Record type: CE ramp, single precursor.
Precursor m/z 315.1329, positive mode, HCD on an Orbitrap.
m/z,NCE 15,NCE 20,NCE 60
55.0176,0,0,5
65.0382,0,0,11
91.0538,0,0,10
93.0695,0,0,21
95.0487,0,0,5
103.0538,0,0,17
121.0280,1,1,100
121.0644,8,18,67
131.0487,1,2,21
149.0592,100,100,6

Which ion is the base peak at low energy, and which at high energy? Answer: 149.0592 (C9H9O2+) and 121.0280 (C7H5O2+), respectively.
Adduct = [M+H]+
Formula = C17H18N2O4
Smiles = CCOc1ccccc1C(=O)NN1C(=O)C2CC=CCC2C1=O
